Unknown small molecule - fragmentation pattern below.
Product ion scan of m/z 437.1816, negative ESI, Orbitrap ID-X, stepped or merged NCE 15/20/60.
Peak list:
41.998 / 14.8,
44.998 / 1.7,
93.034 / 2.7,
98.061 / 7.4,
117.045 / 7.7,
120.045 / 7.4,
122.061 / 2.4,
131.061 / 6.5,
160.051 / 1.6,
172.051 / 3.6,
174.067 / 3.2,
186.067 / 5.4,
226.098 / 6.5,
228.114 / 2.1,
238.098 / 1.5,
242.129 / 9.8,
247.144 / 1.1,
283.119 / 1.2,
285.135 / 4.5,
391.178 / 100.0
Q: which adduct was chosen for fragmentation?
[M+HCOO]-
Enter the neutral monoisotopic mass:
392.1848
Composition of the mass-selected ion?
C23H25N4O5-
Major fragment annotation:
391.178 C22H23N4O3-, 226.098 C13H12N3O-, 186.067 C10H8N3O-, 131.061 C8H7N2-, 120.045 C7H6NO-, 117.045 C7H5N2-, 98.061 C5H8NO-, 41.998 CNO-
Annotate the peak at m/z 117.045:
C7H5N2-
What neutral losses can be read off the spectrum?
CH2O2 (formic acid from the adduct) to 391.178
Which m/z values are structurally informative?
41.998 = cyanate
Neutral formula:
C22H24N4O3
IHD?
13
What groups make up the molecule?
amide, methoxy, benzene ring, piperidine, pyrazole
Which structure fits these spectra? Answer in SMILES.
COc1ccccc1CNC(=O)C1CCCN(C(=O)c2ccc3[nH]ncc3c2)C1
